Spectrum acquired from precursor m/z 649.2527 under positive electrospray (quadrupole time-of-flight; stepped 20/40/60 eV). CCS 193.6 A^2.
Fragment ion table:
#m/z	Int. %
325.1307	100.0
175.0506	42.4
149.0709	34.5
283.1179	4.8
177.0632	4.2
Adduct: [2M+H]+
Formula: C17H16N4O3
Fragments: 325.1307 C17H17N4O3+; 175.0506 C9H7N2O2+; 149.0709 C8H9N2O+
Smiles: c1cc(NC(C)=O)ccc1NC(=O)c1ccc2c(c1)[nH]c(=O)n2C
Name: N-(4-acetamidophenyl)-1-methyl-2-oxo-2,3-dihydro-1H-1,3-benzodiazole-5-carboxamide
